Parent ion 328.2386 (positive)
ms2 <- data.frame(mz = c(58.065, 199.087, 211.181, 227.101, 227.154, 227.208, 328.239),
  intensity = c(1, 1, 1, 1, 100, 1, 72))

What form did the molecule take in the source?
[M+H]+
neutral_monoisotopic_mass:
327.2311
MolecularFormula:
C20H29N3O
Note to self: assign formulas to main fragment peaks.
227.154 C15H19N2+
SMILES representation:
C(C)C(C)NC(=O)C(C)N1CCC(c2c[nH]c3ccccc23)CC1
Instrument:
Orbitrap ID-X
CE:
NCE 20%
